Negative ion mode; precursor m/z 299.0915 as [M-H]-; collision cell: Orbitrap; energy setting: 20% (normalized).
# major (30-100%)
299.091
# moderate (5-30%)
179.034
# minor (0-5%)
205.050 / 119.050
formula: C17H16O5
fragments: 205.050 C11H9O4-, 179.034 C9H7O4-, 119.050 C8H7O-
np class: Shikimates and Phenylpropanoids; Flavonoids; Flavanones
smiles: Cc1c(O)c(C)c2c(c1O)C(=O)CC(c1ccc(O)cc1)O2
name: Farrerol
reported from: Rhododendron dauricum, Rhododendron farrerae, Bauhinia glauca, Rhododendron spinuliferum and others
